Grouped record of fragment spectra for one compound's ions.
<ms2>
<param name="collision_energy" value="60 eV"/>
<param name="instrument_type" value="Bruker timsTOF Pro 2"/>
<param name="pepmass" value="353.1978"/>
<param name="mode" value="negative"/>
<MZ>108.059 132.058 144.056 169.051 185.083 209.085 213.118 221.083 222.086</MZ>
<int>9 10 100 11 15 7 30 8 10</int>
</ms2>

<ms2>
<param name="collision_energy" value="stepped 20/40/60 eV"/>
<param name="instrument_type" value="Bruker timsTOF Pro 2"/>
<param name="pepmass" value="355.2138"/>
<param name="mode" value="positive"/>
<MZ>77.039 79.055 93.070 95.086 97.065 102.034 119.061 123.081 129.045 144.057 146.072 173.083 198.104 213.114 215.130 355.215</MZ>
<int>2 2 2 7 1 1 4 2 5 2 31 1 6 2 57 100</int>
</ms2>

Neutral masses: 354.2051 from 353.1978 as [M-H]-, 354.2065 from 355.2138 as [M+H]+.
Question: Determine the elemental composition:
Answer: C20H26N4O2
Question: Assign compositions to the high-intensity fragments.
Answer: from the [M+H]+ precursor, 215.130 C12H15N4+; 198.104 C12H12N3+; 146.072 C8H8N3+; 129.045 C8H5N2+; 95.086 C7H11+
Question: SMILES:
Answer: O=C(CCC1CCOCC1)Nc1nc2ccccc2nc1N1CCCC1
